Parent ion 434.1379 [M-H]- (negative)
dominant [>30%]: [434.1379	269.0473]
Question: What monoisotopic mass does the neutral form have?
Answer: 435.1462
Question: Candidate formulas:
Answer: C23H22ClN5O2 (-2.4 ppm), C14H24F3N3O9 (-3.0 ppm), C16H27ClF4N3O2P (-3.2 ppm); 99 CHNOPSFCl formulas within 5 ppm
Question: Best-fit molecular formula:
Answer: C23H22ClN5O2
Question: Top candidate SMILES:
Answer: Cc1nn(C)c(C)c1CNC(=O)c1[nH]c2ccccc2c1NC(=O)c1ccc(Cl)cc1
Question: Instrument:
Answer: Orbitrap ID-X
Question: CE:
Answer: NCE 20%
